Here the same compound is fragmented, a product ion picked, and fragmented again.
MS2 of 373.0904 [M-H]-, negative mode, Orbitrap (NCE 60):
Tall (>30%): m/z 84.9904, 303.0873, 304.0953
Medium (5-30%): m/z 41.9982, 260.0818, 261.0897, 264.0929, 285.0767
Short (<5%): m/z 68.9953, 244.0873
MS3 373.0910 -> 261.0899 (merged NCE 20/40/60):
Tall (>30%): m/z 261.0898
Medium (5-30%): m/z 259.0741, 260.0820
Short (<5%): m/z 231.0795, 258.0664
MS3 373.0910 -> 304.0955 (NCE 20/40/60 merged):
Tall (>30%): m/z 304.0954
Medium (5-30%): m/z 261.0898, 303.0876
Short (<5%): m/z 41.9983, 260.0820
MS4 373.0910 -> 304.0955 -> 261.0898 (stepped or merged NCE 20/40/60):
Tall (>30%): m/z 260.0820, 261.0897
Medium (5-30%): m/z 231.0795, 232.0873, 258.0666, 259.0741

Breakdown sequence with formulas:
C18H12F3N4O2- -(CF3)-> C17H12N4O2- -(CHNO)-> C16H11N3O-
1. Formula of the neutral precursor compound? C18H13F3N4O2
2. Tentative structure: NC(=O)c1cccc(-c2cc(Nc3ccc(OC(F)(F)F)cc3)ncn2)c1
3. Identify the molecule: GNF-2
